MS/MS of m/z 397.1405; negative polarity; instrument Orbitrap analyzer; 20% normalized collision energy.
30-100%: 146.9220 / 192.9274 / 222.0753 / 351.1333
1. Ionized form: [M+HCOO]-
2. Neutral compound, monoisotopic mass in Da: 352.1423
3. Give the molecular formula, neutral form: C20H20N2O4
4. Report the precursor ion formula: C21H21N2O6-
